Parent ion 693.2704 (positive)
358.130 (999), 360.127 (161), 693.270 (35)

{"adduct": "[2M+Na]+", "formula": "C17H22ClN3O2", "instrument": "Bruker timsTOF Pro 2", "collision_energy": "20 eV", "ccs": "245.1"}
